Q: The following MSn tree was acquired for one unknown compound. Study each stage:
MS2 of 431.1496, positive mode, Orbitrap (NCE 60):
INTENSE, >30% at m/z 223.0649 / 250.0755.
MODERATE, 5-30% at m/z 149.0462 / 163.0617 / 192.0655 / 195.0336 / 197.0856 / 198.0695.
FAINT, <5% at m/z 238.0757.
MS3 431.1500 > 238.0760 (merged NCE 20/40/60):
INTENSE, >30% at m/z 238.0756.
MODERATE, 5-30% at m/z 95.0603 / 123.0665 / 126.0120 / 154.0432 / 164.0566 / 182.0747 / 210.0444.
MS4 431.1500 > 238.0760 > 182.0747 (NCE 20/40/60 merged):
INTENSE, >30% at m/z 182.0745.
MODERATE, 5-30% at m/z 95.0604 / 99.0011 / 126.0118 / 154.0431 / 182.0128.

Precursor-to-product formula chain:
C19H23N6O4S+ -(C10H11NO3)-> C9H12N5OS+ -(CN2O)-> C8H12N3S+
Fragmented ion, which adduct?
[M+H]+
Top-ranked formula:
C19H22N6O4S
In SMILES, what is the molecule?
COc1ccc(NC(=O)Cn2nc3nc(N4CCSCC4)ccn3c2=O)cc1OC
Name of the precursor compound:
N-(3,4-DIMETHOXYPHENYL)-2-[3-OXO-7-(THIOMORPHOLIN-4-YL)-2H,3H-[1,2,4]TRIAZOLO[4,3-A]PYRIMIDIN-2-YL]ACETAMIDE
